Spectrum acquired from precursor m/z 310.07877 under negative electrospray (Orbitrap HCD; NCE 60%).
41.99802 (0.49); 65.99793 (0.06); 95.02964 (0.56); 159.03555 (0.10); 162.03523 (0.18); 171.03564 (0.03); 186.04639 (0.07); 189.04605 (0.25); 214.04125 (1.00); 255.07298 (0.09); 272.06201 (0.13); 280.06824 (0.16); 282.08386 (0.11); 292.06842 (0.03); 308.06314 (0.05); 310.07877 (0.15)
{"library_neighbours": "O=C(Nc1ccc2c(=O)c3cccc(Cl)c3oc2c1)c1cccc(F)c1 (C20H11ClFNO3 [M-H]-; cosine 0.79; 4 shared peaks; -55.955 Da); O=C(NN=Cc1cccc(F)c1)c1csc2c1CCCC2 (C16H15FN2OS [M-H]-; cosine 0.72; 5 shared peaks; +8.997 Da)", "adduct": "[M-H]-", "candidate_formulas": "C14H18ClN3OS (+0.4 ppm), C17H11F2N3O (-3.1 ppm), C11H19ClFN3O2S (-3.2 ppm), C9H18ClF4N3S (+4.6 ppm); 26 CHNOPSFCl formulas within 5 ppm", "formula": "C17H11F2N3O", "smiles": "C(=O)(Nc1cnc(-c2ccc(F)cc2)nc1)c1ccc(F)cc1"}
